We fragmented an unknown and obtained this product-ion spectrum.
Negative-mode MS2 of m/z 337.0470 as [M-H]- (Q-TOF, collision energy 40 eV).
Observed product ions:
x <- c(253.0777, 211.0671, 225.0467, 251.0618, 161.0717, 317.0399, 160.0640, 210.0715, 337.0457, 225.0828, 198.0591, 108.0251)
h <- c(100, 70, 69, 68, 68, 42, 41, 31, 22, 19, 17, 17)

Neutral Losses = FH (hydrogen fluoride) to 317.0399
Formula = C15H12F2N2O3S
Rdbe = 10
Smiles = O=C1CCc2cc(NS(=O)(=O)c3ccc(F)cc3F)ccc2N1
